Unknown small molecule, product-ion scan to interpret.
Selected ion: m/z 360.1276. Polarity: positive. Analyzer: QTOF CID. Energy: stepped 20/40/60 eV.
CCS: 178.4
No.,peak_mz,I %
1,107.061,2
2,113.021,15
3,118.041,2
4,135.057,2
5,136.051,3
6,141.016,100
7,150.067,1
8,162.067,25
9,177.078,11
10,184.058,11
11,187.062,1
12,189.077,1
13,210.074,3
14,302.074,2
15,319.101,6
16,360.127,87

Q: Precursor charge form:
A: [M+H]+
Q: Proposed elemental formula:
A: C17H15F2N5O2
Q: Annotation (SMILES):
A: c1(F)cccc(F)c1C(=O)N1CCN(c2ncnc3onc(C)c23)CC1
